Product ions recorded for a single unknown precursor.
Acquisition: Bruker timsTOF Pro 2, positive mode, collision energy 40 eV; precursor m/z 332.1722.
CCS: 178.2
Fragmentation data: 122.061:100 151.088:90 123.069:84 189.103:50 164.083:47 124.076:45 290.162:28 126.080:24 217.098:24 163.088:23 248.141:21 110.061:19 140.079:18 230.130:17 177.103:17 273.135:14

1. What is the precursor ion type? [M+H]+
2. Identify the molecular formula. C16H21N5O3
3. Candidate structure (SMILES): COc1ccnc(CN2CCC(NC(C)=O)(c3nc(C)no3)C2)c1
